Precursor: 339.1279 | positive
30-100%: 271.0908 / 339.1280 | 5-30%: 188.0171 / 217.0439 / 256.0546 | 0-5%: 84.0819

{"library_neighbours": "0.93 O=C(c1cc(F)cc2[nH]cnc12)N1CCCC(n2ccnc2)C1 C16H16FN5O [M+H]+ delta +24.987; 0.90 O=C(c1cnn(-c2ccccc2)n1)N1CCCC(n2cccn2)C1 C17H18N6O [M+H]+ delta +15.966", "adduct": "[M+H]+", "neutral_mass": "338.1201", "formula": "C18H18N4OS", "smiles": "O=C(c1nc(-c2ccccc2)cs1)N1CCC(n2cccn2)CC1", "name": "1-(4-phenyl-1,3-thiazole-2-carbonyl)-4-(1H-pyrazol-1-yl)piperidine", "instrument": "Bruker timsTOF Pro 2", "collision_energy": "20 eV", "ccs": "174.4"}
